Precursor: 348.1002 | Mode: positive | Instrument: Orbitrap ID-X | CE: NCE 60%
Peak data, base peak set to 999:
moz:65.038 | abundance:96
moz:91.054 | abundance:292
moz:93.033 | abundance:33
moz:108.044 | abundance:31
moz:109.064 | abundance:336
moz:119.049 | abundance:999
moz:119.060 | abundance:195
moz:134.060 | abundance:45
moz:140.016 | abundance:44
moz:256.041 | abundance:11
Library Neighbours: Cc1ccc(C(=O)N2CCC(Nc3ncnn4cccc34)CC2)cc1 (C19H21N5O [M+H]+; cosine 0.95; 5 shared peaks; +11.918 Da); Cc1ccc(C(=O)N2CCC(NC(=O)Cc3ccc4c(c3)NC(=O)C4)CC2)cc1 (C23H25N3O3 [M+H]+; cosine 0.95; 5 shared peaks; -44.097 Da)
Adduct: [M+H]+
Candidate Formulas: C10H20Cl2FN5O3 (+0.6 ppm), C16H17N3O4S (-3.0 ppm), C12H10F5N7 (+3.3 ppm); 41 CHNOPSFCl formulas within 5 ppm
Formula: C16H17N3O4S
Fragments: 140.016 C6H6NOS+; 134.060 C8H8NO+; 119.060 C7H7N2+; 119.049 C8H7O+; 91.054 C7H7+
Groups: amide, sulfonamide, benzene ring
Smiles: CC(=O)Nc1ccc(S(=O)(=O)NNC(=O)c2cccc(C)c2)cc1
